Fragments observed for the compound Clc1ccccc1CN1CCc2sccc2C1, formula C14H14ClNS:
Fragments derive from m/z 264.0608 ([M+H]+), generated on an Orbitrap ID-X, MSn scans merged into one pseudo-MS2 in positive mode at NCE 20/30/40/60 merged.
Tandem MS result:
peak_mz	Intensity	assignment
63.0228	8.8
72.9838	6.8
89.0384	22.2	C7H5+
90.0462	10.4	C7H6+
98.9994	11.7
125.0150	100.0	C7H6Cl+
154.0416	71.7	C8H9ClN+
264.0617	21.0	C14H15ClNS+
